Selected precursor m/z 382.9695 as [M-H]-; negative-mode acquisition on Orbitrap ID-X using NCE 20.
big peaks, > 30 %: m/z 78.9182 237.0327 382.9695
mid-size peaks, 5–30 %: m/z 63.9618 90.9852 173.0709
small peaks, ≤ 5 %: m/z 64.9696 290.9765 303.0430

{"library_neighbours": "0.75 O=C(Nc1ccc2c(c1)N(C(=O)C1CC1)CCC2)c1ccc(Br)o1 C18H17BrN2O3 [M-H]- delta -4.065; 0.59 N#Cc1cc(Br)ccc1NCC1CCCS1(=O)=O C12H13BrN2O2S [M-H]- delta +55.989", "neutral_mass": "383.9779", "formula": "C14H13BrN2O4S", "diagnostic_ions": "78.9182 = bromide", "smiles": "O=C(Nc1cccc(N2CCCS2(=O)=O)c1)c1ccc(Br)o1"}
